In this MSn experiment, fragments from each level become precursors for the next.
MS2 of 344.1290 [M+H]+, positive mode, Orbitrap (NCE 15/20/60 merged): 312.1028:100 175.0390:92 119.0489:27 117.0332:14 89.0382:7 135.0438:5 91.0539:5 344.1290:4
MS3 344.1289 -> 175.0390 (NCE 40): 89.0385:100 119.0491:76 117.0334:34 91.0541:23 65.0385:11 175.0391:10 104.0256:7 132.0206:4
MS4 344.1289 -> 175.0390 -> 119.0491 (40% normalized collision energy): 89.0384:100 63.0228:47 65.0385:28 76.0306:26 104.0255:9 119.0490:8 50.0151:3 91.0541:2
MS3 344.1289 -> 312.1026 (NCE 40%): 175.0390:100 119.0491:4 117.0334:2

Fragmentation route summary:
C19H19FNO4+ -(C9H12FNO)-> C10H7O3+ -(C2O2)-> C8H7O+
C19H19FNO4+ -(CH4O)-> C18H15FNO3+
{"formula": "C19H18FNO4", "smiles": "COc1cccc2cc(C(=O)NCC(OC)c3cccc(F)c3)oc12"}
